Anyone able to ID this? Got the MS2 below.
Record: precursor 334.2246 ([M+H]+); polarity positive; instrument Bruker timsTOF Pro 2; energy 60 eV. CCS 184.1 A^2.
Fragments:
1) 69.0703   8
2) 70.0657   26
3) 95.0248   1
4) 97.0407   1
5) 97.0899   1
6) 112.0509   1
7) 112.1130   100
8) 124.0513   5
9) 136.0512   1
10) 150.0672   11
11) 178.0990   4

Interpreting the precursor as [M+H]+ gives M = 334.2246 - 1.0073, i.e. 333.2173 Da.
13 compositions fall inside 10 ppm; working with C17H27N5O2 (+2.5 ppm; RDBE 7).
So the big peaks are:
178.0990 C9H12N3O+, loss of C8H16N2O
150.0672 C7H8N3O+, loss of C10H20N2O
124.0513 C5H6N3O+, loss of C12H22N2O
112.1130 C7H14N+, loss of C10H14N4O2
70.0657 C4H8N+, loss of C13H20N4O2
69.0703 C5H9+, loss of C12H19N5O2
Fragment-to-structure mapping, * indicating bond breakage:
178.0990 *C1CCCN(c2ncc[nH]c2=O)C1
112.1130 *CN1CCC(C)CC1
ID: CC1CCN(CC(=O)NC2CCCN(c3ncc[nH]c3=O)C2)CC1  FORMULA: C17H27N5O2
